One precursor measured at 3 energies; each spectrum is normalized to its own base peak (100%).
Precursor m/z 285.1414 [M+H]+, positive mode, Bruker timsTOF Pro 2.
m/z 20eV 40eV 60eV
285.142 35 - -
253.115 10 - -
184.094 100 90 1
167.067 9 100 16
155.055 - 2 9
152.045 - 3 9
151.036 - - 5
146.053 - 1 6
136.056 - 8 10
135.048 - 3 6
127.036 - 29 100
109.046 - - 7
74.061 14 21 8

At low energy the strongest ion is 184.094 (C10H12F2N+), but at high energy 127.036 (C7H5F2+) outgrows it.
- Top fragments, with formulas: 253.115 C13H15F2N2O+, 184.094 C10H12F2N+, 167.067 C10H9F2+, 136.056 C8H7FN+, 127.036 C7H5F2+, 74.061 C3H8NO+
- What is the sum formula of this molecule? C14H18F2N2O2
- Elucidated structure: COCC(N)C(=O)N1CCc2c(F)cc(F)cc2C1C
- Common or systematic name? 2-amino-1-(5,7-difluoro-1-methyl-1,2,3,4-tetrahydroisoquinolin-2-yl)-3-methoxypropan-1-one
